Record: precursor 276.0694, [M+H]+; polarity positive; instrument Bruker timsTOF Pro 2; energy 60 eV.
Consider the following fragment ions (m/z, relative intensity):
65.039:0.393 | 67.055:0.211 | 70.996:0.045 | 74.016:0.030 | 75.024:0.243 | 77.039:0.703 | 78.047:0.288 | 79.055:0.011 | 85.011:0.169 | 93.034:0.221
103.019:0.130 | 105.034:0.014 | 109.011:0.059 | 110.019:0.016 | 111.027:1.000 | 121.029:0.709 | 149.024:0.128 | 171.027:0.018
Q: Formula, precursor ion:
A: C14H14NO3S+
Q: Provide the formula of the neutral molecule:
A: C14H13NO3S
Q: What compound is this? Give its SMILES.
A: O=C(O)c1cccc(C(=O)NCCc2ccsc2)c1
